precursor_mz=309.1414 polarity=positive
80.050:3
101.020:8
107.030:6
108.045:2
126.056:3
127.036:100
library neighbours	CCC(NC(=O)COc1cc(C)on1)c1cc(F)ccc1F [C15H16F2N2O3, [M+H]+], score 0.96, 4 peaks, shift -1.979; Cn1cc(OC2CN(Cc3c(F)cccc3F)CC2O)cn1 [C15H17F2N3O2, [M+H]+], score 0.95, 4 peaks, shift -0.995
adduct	[M+H]+
neutral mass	308.1336
formula	C16H18F2N2O2
smiles	CC(CN1CC(c2cc(CO)on2)C1)c1cc(F)cc(F)c1
name	(3-{1-[2-(3,5-difluorophenyl)propyl]azetidin-3-yl}-1,2-oxazol-5-yl)methanol
instrument	Bruker timsTOF Pro 2
collision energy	60 eV
ccs	177.0
